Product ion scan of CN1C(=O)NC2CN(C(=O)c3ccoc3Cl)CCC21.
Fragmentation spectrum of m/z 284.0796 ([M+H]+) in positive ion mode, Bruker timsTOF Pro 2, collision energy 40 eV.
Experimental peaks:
strong (>30%): 128.975 [C5H2ClO2+]
medium (5-30%): 86.963 72.984 [C3H2Cl+]
weak (<5%): 100.980 [C4H2ClO+]
CCS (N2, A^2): 155.8
